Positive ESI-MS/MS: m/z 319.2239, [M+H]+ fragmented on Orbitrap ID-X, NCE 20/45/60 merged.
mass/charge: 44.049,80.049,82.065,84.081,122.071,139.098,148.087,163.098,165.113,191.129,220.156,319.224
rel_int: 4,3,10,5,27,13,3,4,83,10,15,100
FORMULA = C16H26N6O
SMILES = CN(C)c1ccc(N2CCN(CC(=O)N3CCCC3)CC2)nn1
